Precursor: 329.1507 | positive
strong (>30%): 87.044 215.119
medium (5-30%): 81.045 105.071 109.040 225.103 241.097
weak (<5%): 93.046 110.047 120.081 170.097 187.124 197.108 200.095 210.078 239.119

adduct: [M+H]+
neutral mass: 328.1423
candidate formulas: C18H20N2O4 (+3.4 ppm), C13H21ClN6O2 (+6.0 ppm), C13H29ClN2OS2 (+7.4 ppm); 50 CHNOPSFCl formulas within 10 ppm
formula: C18H20N2O4
fragments: 225.103 C14H13N2O+, 215.119 C13H15N2O+, 87.044 C4H7O2+
smiles: Cc1cccc(Oc2ncccc2NC(=O)C2COCCO2)c1C
instrument: Bruker timsTOF Pro 2
collision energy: 40 eV
ccs: 181.5
